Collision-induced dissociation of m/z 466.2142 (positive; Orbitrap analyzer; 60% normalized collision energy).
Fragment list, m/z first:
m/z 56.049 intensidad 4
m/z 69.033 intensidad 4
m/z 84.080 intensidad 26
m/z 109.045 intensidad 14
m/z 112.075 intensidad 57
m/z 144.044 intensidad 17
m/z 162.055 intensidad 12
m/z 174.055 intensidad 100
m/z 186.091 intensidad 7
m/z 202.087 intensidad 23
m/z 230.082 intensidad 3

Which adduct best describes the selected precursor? [M+H]+. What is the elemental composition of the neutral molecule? C26H28FN3O4. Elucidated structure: Cc1ccc2c(c1)C(=O)N(CCCC(=O)N1CCC(C(=O)NCc3ccc(F)cc3)CC1)C2=O.
